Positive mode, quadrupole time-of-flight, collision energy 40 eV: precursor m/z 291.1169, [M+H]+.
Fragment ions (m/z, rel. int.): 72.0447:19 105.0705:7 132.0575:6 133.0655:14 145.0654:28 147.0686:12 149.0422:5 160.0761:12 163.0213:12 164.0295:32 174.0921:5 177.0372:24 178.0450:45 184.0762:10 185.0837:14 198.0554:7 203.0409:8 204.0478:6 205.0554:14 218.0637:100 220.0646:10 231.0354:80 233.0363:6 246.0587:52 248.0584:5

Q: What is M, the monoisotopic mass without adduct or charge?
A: 290.1089
Q: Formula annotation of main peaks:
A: 246.0587 C13H12NO2S+; 231.0354 C12H9NO2S+; 218.0637 C12H12NOS+
Q: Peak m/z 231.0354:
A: C12H9NO2S+
Q: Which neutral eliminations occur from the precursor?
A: C2H7N (dimethylamine or ethylamine) to 246.0587
Q: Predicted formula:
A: C15H18N2O2S
Q: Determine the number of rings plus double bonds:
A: 8
Q: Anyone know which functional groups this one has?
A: amide, methoxy, benzene ring, thiazole
Q: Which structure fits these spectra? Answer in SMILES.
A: COc1ccc(C)cc1-c1csc(CC(=O)N(C)C)n1
Q: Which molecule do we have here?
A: 2-[4-(2-methoxy-5-methylphenyl)-1,3-thiazol-2-yl]-N,N-dimethylacetamide
